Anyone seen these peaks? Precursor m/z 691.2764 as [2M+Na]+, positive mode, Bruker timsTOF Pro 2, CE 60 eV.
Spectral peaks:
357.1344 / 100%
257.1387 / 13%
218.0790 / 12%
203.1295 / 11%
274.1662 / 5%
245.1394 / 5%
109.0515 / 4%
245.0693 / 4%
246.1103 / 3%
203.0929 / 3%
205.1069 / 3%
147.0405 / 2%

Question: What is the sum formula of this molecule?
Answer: C16H19FN4O3
Question: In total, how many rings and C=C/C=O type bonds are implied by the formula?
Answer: 9
Question: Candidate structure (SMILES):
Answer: [nH]1ncnc1C1CCOC1CN(C)C(=O)COc1ccccc1F
Question: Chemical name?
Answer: 2-(2-fluorophenoxy)-N-methyl-N-{[(2S,3S)-3-(1H-1,2,4-triazol-5-yl)oxolan-2-yl]methyl}acetamide
